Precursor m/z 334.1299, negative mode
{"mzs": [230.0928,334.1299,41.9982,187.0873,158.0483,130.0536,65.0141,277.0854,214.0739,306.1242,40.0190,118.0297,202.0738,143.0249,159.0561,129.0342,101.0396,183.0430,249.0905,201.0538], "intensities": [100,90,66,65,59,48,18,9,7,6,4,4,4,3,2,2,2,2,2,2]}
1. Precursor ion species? [M-H]-
2. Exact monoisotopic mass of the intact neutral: 335.1382
3. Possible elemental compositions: C17H21NO6 (+0.9 ppm), C18H17N5O2 (-3.1 ppm), C9H19FN9O2P (-3.5 ppm); 26 CHNOPSFCl formulas within 5 ppm
4. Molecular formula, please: C18H17N5O2
5. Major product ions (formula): 230.0928 C12H12N3O2-; 214.0739 C10H8N5O-; 187.0873 C11H11N2O-; 130.0536 C8H6N2-; 65.0141 C3HN2-; 41.9982 CNO-
6. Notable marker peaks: 41.9982 = cyanate
7. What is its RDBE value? 13
8. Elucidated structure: CCOc1cccc(-c2cc(C(=O)NN=Cc3cccnc3)[nH]n2)c1
9. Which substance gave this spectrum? 3-(3-ethoxyphenyl)-N'-(3-pyridinylmethylene)-1H-pyrazole-5-carbohydrazide
10. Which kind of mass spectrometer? Orbitrap ID-X, MSn scans merged into one pseudo-MS2
11. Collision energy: NCE 20/30/40/60 merged
